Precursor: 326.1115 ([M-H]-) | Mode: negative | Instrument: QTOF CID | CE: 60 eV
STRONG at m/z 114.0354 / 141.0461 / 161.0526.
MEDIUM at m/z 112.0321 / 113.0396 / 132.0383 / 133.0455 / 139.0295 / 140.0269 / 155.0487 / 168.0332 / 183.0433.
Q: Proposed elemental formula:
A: C18H15F2N3O
Q: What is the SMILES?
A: CC(NC(=O)c1c[nH]nc1-c1ccccc1F)c1cccc(F)c1
Q: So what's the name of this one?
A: 3-(2-fluorophenyl)-N-[(1S)-1-(3-fluorophenyl)ethyl]-1H-pyrazole-4-carboxamide
